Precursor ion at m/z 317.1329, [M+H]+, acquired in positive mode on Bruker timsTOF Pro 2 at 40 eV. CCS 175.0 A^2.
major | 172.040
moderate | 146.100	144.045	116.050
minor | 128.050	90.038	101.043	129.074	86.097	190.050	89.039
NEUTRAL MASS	316.1245
PRECURSOR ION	C17H21N2O2S+
FRAGMENTS	172.040 C10H6NO2+, 146.100 C7H16NS+, 144.045 C9H6NO+, 128.050 C9H6N+, 116.050 C8H6N+
FORMULA	C17H20N2O2S
RDBE	9
GROUPS	amide, thioether, benzene ring, pyridine
SMILES	CC(C)C1CN(C(=O)c2c[nH]c3ccccc3c2=O)CCS1
